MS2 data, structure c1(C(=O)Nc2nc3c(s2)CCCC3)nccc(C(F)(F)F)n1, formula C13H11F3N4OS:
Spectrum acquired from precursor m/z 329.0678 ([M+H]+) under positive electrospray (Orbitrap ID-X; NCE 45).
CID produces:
181.043;1.00 = C8H9N2OS+
149.032;0.44 = C5H4F3N2+
329.068;0.18 = C13H12F3N4OS+
311.057;0.15 = C13H10F3N4S+
79.054;0.03
165.027;0.03
